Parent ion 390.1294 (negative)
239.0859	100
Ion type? [M-H]-
Q: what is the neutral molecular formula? C19H22FN3O3S
Exercise: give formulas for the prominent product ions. 239.0859 C11H15N2O2S-
Predicted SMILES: O=S(=O)(c1ccccc1)N1CCCN(C(=O)NCc2ccc(F)cc2)CC1
MS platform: Bruker timsTOF Pro 2
Which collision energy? 20 eV
CCS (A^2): 187.6
